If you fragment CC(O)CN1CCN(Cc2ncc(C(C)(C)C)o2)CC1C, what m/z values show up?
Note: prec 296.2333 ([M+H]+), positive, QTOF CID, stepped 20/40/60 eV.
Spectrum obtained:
Big peaks (> 30 %): m/z 171.150 [C9H19N2O+], 296.234 [C16H30N3O2+]
Mid-size peaks (5–30 %): m/z 96.081 [C6H10N+], 100.076 [C5H10NO+], 111.092 [C6H11N2+], 112.100 [C6H12N2+], 156.126 [C8H16N2O+]
Small peaks (≤ 5 %): m/z 70.065 [C4H8N+], 72.081 [C4H10N+], 82.065 [C5H8N+], 84.081 [C5H10N+], 128.108 [C7H14NO+]
Collision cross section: 177.2
